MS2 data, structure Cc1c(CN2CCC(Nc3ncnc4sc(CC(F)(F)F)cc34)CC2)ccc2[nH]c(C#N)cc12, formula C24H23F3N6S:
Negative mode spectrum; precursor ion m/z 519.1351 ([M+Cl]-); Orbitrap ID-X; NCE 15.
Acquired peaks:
m/e,rel. int.,label
443.1461,17,C24H20FN6S-
463.1505,51,C24H21F2N6S-
483.1576,100,C24H22F3N6S-
